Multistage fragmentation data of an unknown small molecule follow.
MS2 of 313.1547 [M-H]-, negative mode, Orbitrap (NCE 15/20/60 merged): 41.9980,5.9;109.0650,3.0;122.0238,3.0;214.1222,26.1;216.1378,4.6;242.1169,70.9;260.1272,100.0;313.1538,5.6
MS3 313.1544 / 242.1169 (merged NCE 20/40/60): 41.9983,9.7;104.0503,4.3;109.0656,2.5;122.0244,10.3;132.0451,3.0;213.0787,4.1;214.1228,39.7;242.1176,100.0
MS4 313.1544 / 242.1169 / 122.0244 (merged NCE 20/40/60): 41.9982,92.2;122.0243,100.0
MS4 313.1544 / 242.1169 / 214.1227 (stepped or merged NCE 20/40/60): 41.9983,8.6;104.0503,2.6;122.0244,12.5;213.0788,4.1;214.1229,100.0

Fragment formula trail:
C18H21N2O3-, minus C3H5NO gives C15H16NO2-, minus CO gives C14H16NO-
FORMULA: C18H22N2O3
SMILES: N#CCCN(Cc1ccccc1)C(=O)C1CCCCC1C(=O)O
